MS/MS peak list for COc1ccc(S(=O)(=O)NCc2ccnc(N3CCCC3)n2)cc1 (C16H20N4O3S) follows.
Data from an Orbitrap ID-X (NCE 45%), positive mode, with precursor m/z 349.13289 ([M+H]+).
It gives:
178.12105 999
177.11336 255
171.01085 62
161.09444 73
150.08969 33
135.06635 23
135.05499 54
125.05936 33
123.04372 48
81.04443 20
